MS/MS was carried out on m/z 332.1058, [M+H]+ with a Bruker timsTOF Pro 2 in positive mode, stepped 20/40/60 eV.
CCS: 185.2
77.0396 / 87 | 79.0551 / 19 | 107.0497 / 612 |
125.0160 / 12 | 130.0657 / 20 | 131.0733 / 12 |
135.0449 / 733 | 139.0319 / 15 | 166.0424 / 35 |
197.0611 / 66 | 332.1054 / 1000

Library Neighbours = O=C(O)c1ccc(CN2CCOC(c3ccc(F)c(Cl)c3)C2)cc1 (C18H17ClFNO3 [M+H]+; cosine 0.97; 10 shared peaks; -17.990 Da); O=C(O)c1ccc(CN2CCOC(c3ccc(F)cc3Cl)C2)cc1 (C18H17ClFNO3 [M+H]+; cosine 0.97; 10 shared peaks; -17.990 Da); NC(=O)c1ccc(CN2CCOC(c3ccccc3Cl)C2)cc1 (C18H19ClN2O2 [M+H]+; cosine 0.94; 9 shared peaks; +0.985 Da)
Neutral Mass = 331.0975
Candidate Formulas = C18H18ClNO3 (+3.0 ppm), C9H17N9OS2 (-3.7 ppm), C13H27Cl2NS2 (+7.0 ppm); 68 CHNOPSFCl formulas within 10 ppm
Formula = C18H18ClNO3
Fragments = 166.0424 C9H9ClN+, 135.0449 C8H7O2+, 107.0497 C7H7O+, 77.0396 C6H5+
Rdbe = 10
Groups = carboxylic acid, tertiary amine, benzene ring, morpholine, aryl chloride
Smiles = O=C(O)c1ccc(CN2CCOC(c3ccc(Cl)cc3)C2)cc1
Name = 4-{[2-(4-chlorophenyl)morpholin-4-yl]methyl}benzoic acid
